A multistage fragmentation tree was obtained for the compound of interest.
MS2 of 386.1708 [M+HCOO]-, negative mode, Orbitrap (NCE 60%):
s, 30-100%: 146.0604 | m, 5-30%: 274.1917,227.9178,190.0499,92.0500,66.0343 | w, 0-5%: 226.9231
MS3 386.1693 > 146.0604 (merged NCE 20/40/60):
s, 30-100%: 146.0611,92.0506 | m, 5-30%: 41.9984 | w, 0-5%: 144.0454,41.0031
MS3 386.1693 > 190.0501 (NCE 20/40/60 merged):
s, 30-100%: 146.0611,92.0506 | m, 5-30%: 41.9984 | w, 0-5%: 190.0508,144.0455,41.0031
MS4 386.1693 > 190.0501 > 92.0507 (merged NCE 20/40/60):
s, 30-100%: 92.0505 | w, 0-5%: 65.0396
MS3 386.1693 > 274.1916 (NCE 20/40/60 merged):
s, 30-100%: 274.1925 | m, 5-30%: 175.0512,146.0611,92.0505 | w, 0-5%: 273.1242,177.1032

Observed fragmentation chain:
C20H24N3O5- -(C11H16N2O4)-> C9H8NO-
C20H24N3O5- -(C10H16N2O2)-> C10H8NO3- -(C4H2O3)-> C6H6N-
State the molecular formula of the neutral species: C19H23N3O3. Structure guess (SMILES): Cc1c(OCC(=O)N2CCN(c3ccccc3)CC2)c(=O)ccn1C. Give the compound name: 1,2-dimethyl-3-(2-oxo-2-(4-phenylpiperazin-1-yl)ethoxy)pyridin-4(1H)-one.
